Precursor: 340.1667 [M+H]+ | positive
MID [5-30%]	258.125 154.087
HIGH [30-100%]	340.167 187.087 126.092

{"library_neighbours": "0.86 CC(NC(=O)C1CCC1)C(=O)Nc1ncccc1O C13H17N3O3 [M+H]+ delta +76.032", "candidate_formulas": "C9H22FN9O2S (-2.1 ppm), C19H21N3O3 (+3.3 ppm), C9H19F6N7 (-3.5 ppm), C17H18FN7 (-4.0 ppm), C19H24ClF2N (+8.5 ppm); 44 CHNOPSFCl formulas within 10 ppm", "formula": "C19H21N3O3", "fragments": "258.125 C14H16N3O2+; 187.087 C11H11N2O+; 154.087 C8H12NO2+; 126.092 C7H12NO+", "rdbe": "11", "smiles": "CC(NC(=O)C1CCC1)C(=O)Nc1cccc(Oc2ccncc2)c1", "instrument": "Bruker timsTOF Pro 2", "collision_energy": "20 eV", "ccs": "194.9"}
